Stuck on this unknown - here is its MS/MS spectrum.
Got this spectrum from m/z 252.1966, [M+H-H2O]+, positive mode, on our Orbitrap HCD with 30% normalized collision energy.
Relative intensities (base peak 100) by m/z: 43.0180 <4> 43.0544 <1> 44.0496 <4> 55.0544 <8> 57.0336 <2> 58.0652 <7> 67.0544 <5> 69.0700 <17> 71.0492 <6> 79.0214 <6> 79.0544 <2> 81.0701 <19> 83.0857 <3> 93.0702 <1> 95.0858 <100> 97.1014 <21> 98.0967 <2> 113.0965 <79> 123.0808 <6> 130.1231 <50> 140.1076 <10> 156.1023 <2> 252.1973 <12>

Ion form [M+H-H2O]+; neutral M computed as 252.1966 + 17.0033 = 269.1999.
Which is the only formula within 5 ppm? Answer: C15H27NO3 (+3.0 ppm, RDBE 3).
Reading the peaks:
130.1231 C7H16NO+, loss of C8H10O
113.0965 C7H13O+, loss of C8H13NO
97.1014 C7H13+, loss of C8H13NO2
95.0858 C7H11+, loss of C8H15NO2
81.0701 C6H9+, loss of C9H17NO2
Explained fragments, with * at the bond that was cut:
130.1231 *NC(C)C1CCOCC1
97.1014 *CC1(*)CCCCC1
95.0858 *CC1(*)CCCCC1
81.0701 *C1(*)CCCCC1
Output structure CC(NC(=O)CC1(O)CCCCC1)C1CCOCC1, formula C15H27NO3.
